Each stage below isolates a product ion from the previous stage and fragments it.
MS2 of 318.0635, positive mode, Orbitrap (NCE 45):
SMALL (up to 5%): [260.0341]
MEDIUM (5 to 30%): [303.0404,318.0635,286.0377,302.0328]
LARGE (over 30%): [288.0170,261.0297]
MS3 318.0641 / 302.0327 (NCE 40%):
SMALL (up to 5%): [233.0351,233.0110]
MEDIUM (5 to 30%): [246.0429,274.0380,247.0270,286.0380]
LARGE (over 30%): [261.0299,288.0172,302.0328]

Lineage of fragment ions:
C15H13ClN3O3+, minus CH4 gives C14H9ClN3O3+
Q: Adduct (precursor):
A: [M+H]+
Q: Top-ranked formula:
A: C15H12ClN3O3
Q: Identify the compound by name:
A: N-(3-chloro-2-methoxy-5-[1,3]oxazolo[4,5-b]pyridin-2-ylphenyl)acetamide
Q: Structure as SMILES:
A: COc1c(Cl)cc(-c2nc3ncccc3o2)cc1NC(C)=O
